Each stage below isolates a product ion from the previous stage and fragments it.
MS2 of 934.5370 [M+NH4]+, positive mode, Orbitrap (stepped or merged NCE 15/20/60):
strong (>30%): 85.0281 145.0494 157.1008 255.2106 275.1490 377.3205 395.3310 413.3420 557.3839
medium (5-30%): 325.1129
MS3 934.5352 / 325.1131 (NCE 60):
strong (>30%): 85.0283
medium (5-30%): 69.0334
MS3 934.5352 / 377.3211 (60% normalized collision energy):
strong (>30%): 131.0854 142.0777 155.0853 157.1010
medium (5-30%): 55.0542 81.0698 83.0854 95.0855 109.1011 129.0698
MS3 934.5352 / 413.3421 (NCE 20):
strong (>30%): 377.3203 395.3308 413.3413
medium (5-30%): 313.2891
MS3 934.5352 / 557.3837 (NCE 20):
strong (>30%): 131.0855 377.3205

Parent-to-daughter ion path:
C46H80NO18+, minus C34H59NO8 gives C12H21O10+
C46H80NO18+, minus C12H27NO12 gives C34H53O6+
Elemental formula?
C46H76O18
What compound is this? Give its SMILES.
CC(C)=C(C)CC(OC1OC(CO)C(O)C(O)C1O)C(C)C1CCC2C3CC=C4CC(OC5OC(COC6OC(CO)C(O)C(O)C6O)C(O)C(O)C5O)CC(O)C4(C)C3CCC12C
Exam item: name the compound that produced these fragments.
challenge-130
